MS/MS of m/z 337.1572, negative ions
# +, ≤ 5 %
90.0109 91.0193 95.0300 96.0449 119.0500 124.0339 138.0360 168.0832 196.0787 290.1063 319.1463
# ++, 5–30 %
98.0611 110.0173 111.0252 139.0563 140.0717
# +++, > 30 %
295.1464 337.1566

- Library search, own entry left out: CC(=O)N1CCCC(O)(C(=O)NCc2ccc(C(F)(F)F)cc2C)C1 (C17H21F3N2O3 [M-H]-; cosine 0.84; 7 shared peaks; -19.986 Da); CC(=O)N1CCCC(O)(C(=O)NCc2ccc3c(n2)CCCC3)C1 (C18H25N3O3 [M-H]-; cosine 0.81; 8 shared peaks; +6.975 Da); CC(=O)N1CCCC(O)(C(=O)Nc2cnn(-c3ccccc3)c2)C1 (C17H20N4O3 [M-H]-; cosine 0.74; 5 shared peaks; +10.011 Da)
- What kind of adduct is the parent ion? [M-H]-
- Neutral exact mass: 338.1642
- Formula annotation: C17H23FN2O4
- Functional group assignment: amide, alcohol, benzene ring, piperidine, aryl fluoride
- Compound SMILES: CCOc1ccc(CNC(=O)C2(O)CCCN(C(C)=O)C2)cc1F
- Instrument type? Bruker timsTOF Pro 2
- Collision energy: stepped 20/40/60 eV
- Collision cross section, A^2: 193.9
